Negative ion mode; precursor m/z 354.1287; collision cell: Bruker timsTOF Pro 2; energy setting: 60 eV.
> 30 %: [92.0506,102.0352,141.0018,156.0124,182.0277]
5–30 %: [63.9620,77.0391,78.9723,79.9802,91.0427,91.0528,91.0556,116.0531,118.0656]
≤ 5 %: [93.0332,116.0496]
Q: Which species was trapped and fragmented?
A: [M-H]-
Q: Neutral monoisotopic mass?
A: 355.1354
Q: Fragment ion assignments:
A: 182.0277 C8H8NO2S-; 156.0124 C6H6NO2S-; 141.0018 C6H5O2S-; 102.0352 C7H4N-; 92.0506 C6H6N-; 79.9802 H2NO2S-; 77.0391 C6H5-; 63.9620 O2S-
Q: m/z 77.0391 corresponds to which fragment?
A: C6H5-
Q: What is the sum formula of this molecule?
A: C19H21N3O2S
Q: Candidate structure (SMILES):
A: N#Cc1cccc(CN2CCC(NS(=O)(=O)c3ccccc3)CC2)c1
